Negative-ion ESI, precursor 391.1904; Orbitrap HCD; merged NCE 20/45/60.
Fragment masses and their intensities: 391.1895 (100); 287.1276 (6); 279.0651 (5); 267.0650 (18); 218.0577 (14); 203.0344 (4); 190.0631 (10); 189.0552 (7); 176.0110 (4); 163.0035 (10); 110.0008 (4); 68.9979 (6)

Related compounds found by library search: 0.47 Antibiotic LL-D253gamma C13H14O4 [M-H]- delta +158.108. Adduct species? [M-H]-. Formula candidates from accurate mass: C18H25FN6O3 (+1.2 ppm), C15H30Cl2N8 (+1.6 ppm), C15H29ClF4N4O (+2.7 ppm), C25H28O4 (-2.8 ppm); 40 CHNOPSFCl formulas within 5 ppm. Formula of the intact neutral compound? C25H28O4. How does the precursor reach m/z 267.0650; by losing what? C9H16. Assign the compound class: Flavonoids / Flavans. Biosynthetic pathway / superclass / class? Shikimates and Phenylpropanoids > Flavonoids. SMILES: c1(O)cc(O)c(CC=C(C)CCC=C(C)C)c2c1C(=O)CC(c1ccccc1)O2. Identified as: 8-[(2E)-3,7-dimethylocta-2,6-dienyl]-5,7-dihydroxy-2-phenyl-2,3-dihydrochromen-4-one. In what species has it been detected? Helichrysum hyphocephalum, Boesenbergia rotunda.
